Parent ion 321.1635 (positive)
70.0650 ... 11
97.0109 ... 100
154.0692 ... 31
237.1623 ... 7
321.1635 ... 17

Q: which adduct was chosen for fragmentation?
[M+H]+
So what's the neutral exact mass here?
320.1558
Give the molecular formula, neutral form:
C17H24N2O2S
Propose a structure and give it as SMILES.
CC1(C)C(NC(=O)N(Cc2cccs2)C2CC2)C2CCOC21
Instrument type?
Bruker timsTOF Pro 2
CE:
20 eV
Collision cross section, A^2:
250.6
